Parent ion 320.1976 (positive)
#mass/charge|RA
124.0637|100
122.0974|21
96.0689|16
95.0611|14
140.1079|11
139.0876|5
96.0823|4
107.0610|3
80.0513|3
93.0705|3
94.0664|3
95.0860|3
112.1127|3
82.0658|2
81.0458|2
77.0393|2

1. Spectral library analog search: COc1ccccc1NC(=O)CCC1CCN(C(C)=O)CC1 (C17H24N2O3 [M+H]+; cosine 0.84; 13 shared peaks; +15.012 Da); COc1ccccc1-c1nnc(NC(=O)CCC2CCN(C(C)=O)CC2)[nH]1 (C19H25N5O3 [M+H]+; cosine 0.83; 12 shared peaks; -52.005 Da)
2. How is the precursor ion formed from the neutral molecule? [M+H]+
3. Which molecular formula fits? C17H25N3O3
4. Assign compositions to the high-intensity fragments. 140.1079 C8H14NO+, 124.0637 C6H8N2O+, 122.0974 C8H12N+, 96.0689 C5H8N2+, 95.0611 C5H7N2+
5. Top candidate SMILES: COc1ncc(C)cc1NC(=O)CCC1CCN(C(C)=O)CC1
6. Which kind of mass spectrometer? Bruker timsTOF Pro 2
7. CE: 60 eV
8. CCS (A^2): 170.7
